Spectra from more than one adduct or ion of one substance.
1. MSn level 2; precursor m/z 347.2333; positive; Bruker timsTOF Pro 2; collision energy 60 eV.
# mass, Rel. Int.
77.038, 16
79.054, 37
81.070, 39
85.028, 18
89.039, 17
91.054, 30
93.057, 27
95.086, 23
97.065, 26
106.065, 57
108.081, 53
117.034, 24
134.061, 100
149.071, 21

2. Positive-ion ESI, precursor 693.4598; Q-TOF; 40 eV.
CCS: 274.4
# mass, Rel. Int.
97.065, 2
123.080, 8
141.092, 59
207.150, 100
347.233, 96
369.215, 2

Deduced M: 346.2260 from 347.2333 as [M+H]+, 346.2263 from 693.4598 as [2M+H]+.
formula: C20H30N2O3
fragments: from the [M+H]+ precursor, 134.061 C8H8NO+; 108.081 C7H10N+; 106.065 C7H8N+; 81.070 C6H9+; 79.054 C6H7+
smiles: c1cc(C(=O)NC(C)CC)cc(C)c1NC(=O)CCC1CCCCO1
name: N-(butan-2-yl)-3-methyl-4-[3-(oxan-2-yl)propanamido]benzamide
